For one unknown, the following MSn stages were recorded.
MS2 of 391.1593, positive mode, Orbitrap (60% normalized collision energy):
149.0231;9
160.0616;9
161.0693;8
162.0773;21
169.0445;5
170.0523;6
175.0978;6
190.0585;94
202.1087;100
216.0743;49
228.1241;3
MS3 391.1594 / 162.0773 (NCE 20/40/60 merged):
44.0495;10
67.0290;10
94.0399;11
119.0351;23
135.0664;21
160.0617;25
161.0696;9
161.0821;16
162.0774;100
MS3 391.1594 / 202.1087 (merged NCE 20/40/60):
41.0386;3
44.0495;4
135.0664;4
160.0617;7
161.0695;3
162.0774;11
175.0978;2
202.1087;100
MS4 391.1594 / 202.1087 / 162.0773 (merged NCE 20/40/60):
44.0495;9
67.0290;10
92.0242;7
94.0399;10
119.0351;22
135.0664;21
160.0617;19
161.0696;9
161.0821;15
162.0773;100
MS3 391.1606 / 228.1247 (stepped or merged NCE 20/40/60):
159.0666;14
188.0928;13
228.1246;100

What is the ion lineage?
C17H18F3N8+, minus C10H10F3N3 gives C7H8N5+
C17H18F3N8+, minus C7H6F3N3 gives C10H12N5+, minus C3H4 gives C7H8N5+
C17H18F3N8+, minus C5H4F3N3 gives C12H14N5+
1. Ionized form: [M+H]+
2. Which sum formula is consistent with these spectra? C17H17F3N8
3. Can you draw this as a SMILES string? FC(F)(F)c1ccnc(N2CCN(c3ncnc4c3ncn4C3CC3)CC2)n1
